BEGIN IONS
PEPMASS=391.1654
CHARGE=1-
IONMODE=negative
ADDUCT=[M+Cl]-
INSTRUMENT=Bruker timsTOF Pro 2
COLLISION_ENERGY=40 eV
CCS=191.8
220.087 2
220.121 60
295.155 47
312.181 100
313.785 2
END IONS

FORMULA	C18H24N6O2
FRAGMENTS	312.181 C17H22N5O-; 295.155 C17H19N4O-; 220.121 C10H14N5O-
SMILES	CCc1nc2n(n1)CCCC2NC(=O)C(Cc1ccccc1)NC(N)=O
